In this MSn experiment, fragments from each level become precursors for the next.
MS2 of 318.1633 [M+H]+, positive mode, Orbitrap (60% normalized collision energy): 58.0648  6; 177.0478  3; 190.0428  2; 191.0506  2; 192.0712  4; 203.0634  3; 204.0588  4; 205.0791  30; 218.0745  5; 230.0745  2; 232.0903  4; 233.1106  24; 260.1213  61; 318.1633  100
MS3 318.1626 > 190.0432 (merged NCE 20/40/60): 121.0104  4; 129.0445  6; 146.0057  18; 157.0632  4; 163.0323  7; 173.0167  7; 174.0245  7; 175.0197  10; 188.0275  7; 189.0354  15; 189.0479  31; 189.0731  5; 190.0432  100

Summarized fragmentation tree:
C17H24N3OS+ -(C8H16O)-> C9H8N3S+
What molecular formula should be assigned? C17H23N3OS
Predicted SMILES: s1c2c(c3c(N4CC(C)OC(C)C4)ncnc13)CCCCC2
